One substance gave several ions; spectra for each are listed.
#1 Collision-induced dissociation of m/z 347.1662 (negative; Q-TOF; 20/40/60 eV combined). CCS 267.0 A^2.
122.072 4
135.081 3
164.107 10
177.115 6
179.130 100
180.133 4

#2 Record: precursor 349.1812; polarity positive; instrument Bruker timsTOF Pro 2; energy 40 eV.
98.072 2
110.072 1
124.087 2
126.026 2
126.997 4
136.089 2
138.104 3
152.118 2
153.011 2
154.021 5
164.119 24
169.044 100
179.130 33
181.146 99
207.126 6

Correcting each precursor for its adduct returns 348.1735 from 347.1662 as [M-H]-, 348.1739 from 349.1812 as [M+H]+.
- MolecularFormula: C16H24N6OS
- Which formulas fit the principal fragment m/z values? from the [M-H]- precursor, 179.130 C9H15N4-, 177.115 C9H13N4-, 122.072 C6H8N3-
- Tentative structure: CCc1nc(C2CCN(C(=O)Nc3ncc(C(C)C)s3)CC2)n[nH]1
